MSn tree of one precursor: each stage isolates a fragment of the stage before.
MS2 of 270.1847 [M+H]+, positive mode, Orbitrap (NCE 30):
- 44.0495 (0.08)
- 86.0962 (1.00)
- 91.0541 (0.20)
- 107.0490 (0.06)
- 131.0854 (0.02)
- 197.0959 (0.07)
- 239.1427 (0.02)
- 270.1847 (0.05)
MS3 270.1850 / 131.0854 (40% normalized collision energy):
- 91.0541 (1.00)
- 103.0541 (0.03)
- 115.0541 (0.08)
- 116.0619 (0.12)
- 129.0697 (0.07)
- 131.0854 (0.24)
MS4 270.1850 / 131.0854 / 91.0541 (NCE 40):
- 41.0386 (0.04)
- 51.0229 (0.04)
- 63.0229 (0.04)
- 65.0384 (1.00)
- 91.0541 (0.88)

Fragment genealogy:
C18H24NO+, minus C8H13NO gives C10H11+, minus C3H4 gives C7H7+
FORMULA	C18H23NO
NAME	Bifemelane
SMILES	CNCCCCOc1ccccc1Cc1ccccc1
